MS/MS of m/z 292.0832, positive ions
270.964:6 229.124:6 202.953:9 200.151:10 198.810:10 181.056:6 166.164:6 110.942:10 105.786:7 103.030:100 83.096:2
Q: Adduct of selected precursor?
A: [M+H]+
Q: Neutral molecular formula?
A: C15H9N5O2
Q: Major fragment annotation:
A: 103.030 C6H3N2+
Q: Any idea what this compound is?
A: 4-[5-(5-cyanopyridin-2-yl)-1,2,4-oxadiazol-3-yl]benzamide
Q: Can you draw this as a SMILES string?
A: N#Cc1ccc(-c2nc(-c3ccc(C(N)=O)cc3)no2)nc1
Q: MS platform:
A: Bruker timsTOF Pro 2
Q: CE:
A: 20/40/60 eV combined
Q: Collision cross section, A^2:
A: 244.6
